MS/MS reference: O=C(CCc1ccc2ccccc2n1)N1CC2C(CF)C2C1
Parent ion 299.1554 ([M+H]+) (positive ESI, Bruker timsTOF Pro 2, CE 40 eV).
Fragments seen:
MZ:128.050 | height:12,
MZ:142.066 | height:7,
MZ:156.081 | height:97,
MZ:184.076 | height:100
